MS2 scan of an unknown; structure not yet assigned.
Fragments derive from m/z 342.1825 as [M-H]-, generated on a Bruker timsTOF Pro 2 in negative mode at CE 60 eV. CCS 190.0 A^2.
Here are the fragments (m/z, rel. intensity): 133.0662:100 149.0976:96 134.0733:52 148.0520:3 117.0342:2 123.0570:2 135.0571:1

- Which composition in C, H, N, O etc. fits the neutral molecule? C19H25N3O3
- Structure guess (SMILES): Cc1n[nH]c(=O)c(C(=O)NCCOc2cccc(C(C)(C)C)c2)c1C
- Exam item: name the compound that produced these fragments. N-[2-(3-tert-butylphenoxy)ethyl]-5,6-dimethyl-3-oxo-2,3-dihydropyridazine-4-carboxamide
